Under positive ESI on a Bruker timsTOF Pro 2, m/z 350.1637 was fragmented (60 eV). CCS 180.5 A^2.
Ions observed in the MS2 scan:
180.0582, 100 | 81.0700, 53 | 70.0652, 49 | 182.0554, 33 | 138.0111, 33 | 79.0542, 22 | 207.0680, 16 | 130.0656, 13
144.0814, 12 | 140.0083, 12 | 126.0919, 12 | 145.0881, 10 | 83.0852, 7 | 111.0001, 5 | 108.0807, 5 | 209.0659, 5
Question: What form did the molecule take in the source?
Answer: [M+H]+
Question: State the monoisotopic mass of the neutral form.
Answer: 349.1557
Question: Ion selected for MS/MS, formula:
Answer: C18H25ClN3O2+
Question: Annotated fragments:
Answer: 207.0680 C11H12ClN2+; 180.0582 C10H11ClN+; 144.0814 C10H10N+; 138.0111 C7H5ClN+; 130.0656 C9H8N+; 81.0700 C6H9+; 79.0542 C6H7+; 70.0652 C4H8N+
Question: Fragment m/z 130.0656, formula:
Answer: C9H8N+
Question: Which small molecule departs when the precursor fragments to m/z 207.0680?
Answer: C7H13NO2
Question: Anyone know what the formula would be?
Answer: C18H24ClN3O2
Question: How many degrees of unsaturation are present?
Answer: 8
Question: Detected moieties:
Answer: amide; lactam; primary amine; benzene ring; aryl chloride
Question: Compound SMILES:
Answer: NC1CCCC(C(=O)NC2CCCN(c3ccccc3Cl)C2=O)C1
